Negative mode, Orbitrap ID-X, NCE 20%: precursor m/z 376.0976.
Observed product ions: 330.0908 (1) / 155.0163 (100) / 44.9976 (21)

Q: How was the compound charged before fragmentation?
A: [M+HCOO]-
Q: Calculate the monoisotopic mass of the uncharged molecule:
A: 331.0991
Q: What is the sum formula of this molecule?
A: C16H17N3O3S
Q: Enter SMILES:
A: Cc1ccc(S(=O)(=O)N2c3ccccc3NCC2C(N)=O)cc1
